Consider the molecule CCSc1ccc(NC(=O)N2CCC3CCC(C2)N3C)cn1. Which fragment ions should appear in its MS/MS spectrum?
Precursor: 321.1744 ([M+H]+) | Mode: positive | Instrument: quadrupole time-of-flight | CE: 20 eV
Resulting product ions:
141.1390/100,
181.0435/63,
167.1184/45,
321.1748/36,
183.0398/4
Collision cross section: 182.8
